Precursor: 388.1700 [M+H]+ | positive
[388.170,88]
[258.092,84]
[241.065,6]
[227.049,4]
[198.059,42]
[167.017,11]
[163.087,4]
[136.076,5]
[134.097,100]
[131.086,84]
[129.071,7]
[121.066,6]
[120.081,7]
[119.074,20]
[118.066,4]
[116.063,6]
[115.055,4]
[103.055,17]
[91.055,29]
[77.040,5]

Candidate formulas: C16H24F2N5O2P (-2.2 ppm), C20H25N3O3S (+2.7 ppm), C20H28ClF2NS (+7.3 ppm), C10H27ClN9O3P (-9.2 ppm); 91 CHNOPSFCl formulas within 10 ppm. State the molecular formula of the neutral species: C20H25N3O3S. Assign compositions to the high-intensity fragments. 258.092 C18H12NO+, 134.097 C9H12N+, 131.086 C10H11+. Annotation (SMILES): c1cc(S(=O)(=O)NC)ccc1C(C)NC(=O)NC1(C)Cc2ccccc2C1. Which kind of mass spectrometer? Bruker timsTOF Pro 2. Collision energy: stepped 20/40/60 eV. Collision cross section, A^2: 192.5.
